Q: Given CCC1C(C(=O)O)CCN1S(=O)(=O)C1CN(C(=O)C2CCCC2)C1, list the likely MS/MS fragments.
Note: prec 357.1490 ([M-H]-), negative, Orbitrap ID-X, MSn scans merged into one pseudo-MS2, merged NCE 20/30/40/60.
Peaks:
m/z 41.998 (I 22) (CNO-), m/z 63.962 (I 45) (O2S-), m/z 64.970 (I 45) (HO2S-), m/z 81.022 (I 2) (C4H3NO-), m/z 112.077 (I 31) (C6H10NO-),
m/z 152.108 (I 4) (C9H14NO-), m/z 162.059 (I 18) (C6H12NO2S-), m/z 167.119 (I 51), m/z 216.070 (I 2) (C9H14NO3S-), m/z 217.101 (I 3) (C9H17N2O2S-),
m/z 249.197 (I 7), m/z 313.159 (I 100) (C15H25N2O3S-), m/z 357.148 (I 28) (C16H25N2O5S-)
